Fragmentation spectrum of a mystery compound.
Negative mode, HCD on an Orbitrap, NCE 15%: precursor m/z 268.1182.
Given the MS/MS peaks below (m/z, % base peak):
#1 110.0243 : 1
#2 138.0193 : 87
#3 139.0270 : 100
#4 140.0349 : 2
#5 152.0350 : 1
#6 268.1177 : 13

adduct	[M-H]-
formula	C13H19NO5
class	Organoheterocyclic compounds > Pyridines and derivatives > Hydropyridines
groups	alcohol, methoxy, pyridine
smiles	COC(O)(CC(C)C)C1Oc2cc(C)[nH]c(=O)c2O1
